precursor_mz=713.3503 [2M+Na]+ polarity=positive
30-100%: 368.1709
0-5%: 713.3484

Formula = C17H23N5O3
Precursor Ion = C34H46N10NaO6+
Instrument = Bruker timsTOF Pro 2
Collision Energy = stepped 20/40/60 eV
Ccs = 259.0
